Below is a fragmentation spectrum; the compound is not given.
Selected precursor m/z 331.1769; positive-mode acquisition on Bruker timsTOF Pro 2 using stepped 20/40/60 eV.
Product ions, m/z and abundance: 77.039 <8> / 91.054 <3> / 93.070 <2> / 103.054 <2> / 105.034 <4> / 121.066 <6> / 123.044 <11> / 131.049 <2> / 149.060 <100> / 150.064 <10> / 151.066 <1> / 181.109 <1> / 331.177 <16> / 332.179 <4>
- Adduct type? [M+H]+
- State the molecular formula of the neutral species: C17H22N4O3
- What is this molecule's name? 4-[(3S,4S)-1-[(2,3-dihydro-1,4-benzodioxin-6-yl)methyl]-4-methoxypyrrolidin-3-yl]-1-methyl-1H-1,2,3-triazole
- Compound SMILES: COC1CN(Cc2ccc3c(c2)OCCO3)CC1c1cn(C)nn1
